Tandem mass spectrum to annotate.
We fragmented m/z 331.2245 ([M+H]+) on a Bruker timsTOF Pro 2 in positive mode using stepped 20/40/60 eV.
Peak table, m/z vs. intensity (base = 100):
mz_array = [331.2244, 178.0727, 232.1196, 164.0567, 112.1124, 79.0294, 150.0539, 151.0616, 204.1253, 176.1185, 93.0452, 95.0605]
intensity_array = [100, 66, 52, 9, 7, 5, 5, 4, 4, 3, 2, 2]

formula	C17H26N6O
name	6-{3-[(azepan-1-yl)methyl]piperidin-1-yl}-2H,3H-[1,2,4]triazolo[4,3-b]pyridazin-3-one
smiles	O=c1[nH]nc2ccc(N3CCCC(CN4CCCCCC4)C3)nn12
